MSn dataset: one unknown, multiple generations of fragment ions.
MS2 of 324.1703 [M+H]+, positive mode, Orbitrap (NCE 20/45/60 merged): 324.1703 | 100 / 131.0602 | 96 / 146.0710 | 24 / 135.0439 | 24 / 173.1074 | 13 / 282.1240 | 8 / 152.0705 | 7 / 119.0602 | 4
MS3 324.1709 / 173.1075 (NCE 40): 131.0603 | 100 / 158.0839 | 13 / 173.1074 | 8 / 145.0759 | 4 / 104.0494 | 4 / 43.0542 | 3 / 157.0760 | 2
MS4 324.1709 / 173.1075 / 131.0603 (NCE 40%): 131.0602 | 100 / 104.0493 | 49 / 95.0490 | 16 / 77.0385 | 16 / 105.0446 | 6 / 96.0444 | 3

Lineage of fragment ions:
C19H22N3O2+, minus C8H9NO2 gives C11H13N2+, minus C3H6 gives C8H7N2+
1. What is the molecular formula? C19H21N3O2
2. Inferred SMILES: COc1ccccc1C(=O)NCc1ccc2c(c1)ncn2C(C)C
3. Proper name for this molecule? 2-METHOXY-N-{[1-(PROPAN-2-YL)-1H-1,3-BENZODIAZOL-5-YL]METHYL}BENZAMIDE
